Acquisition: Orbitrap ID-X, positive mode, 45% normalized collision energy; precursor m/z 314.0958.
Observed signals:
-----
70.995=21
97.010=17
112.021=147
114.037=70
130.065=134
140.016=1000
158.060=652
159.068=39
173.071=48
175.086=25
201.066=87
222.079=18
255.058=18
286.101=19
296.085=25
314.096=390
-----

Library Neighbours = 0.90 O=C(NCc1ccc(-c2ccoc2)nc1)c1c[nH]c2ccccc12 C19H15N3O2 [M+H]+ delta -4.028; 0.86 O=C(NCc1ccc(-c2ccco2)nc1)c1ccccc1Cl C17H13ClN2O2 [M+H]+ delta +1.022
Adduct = [M+H]+
Neutral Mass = 313.0885
Formula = C16H15N3O2S
Groups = amide, pyridine, furan, thiazole
Smiles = Cc1nc(C)c(C(=O)NCc2ccc(-c3ccco3)nc2)s1
